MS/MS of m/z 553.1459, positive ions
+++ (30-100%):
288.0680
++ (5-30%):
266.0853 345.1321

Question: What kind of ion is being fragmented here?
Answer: [2M+Na]+
Question: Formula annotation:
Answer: C13H15NO3S
Question: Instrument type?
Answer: Bruker timsTOF Pro 2
Question: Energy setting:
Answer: 20 eV
Question: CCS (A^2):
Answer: 208.5
